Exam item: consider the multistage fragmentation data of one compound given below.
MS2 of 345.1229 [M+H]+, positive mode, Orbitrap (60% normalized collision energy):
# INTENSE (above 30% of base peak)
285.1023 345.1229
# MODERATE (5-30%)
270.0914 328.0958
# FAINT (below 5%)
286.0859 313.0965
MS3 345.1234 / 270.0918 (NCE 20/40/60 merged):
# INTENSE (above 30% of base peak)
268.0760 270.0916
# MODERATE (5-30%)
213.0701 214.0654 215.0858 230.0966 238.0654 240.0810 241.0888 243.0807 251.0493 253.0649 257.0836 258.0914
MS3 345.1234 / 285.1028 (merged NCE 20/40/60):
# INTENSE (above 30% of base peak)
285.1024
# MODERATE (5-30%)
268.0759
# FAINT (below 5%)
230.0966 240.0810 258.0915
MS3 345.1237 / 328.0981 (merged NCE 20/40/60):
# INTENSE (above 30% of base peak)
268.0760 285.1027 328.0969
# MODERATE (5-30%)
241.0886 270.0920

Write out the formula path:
C21H17N2O3+, minus C2H5NO2 gives C19H12NO+
C21H17N2O3+, minus C2H4O2 gives C19H13N2O+
C21H17N2O3+, minus H3N gives C21H14NO3+
1. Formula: C21H16N2O3
2. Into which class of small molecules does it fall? Benzopyrans / 1-benzopyrans
3. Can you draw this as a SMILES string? COC(=O)c1ccccc1-c1c2ccc(=N)cc-2oc2cc(N)ccc12
4. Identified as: Rhodamine 123 free base
